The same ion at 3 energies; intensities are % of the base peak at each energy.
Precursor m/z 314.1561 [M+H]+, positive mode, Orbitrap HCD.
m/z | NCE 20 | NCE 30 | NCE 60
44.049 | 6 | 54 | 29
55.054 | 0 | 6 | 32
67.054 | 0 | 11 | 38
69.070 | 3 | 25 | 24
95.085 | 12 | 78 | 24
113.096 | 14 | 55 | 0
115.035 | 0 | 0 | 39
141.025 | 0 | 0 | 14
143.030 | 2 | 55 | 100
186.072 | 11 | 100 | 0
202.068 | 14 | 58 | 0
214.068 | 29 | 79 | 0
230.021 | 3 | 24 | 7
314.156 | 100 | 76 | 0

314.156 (C16H22F2NO3+) is most intense at low collision energy but is overtaken by 143.030 (C7H5F2O+) at high collision energy.
Which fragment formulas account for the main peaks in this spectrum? 214.068 C10H10F2NO2+; 202.068 C9H10F2NO2+; 186.072 C9H10F2NO+; 143.030 C7H5F2O+; 115.035 C6H5F2+; 113.096 C7H13O+; 95.085 C7H11+; 69.070 C5H9+. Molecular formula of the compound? C16H21F2NO3. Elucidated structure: CN(CC1(C)CCOCC1)C(=O)COc1ccc(F)c(F)c1. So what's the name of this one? 2-(3,4-difluorophenoxy)-N-methyl-N-[(4-methyloxan-4-yl)methyl]acetamide.
